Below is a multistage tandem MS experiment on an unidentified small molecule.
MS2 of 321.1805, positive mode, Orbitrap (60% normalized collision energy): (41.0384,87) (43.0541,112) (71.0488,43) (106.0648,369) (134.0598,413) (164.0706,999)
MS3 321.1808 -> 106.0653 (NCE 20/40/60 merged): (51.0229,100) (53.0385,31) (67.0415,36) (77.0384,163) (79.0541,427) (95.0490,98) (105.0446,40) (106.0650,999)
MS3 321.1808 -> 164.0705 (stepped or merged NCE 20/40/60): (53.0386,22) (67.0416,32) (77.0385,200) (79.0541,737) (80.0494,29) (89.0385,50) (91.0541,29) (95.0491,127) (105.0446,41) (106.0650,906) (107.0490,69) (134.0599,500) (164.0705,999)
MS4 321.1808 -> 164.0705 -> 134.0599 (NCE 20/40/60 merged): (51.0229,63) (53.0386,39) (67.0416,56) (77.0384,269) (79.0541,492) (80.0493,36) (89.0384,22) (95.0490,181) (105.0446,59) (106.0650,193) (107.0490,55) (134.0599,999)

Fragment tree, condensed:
C17H25N2O4+ -(C10H17NO4)-> C7H8N+
C17H25N2O4+ -(C8H15NO2)-> C9H10NO2+ -(CH2O)-> C8H8NO+
ADDUCT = [M+H]+
FORMULA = C17H24N2O4
SMILES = CC(C)C(=O)NCC(c1ccc2c(c1)OCO2)N1CCOCC1
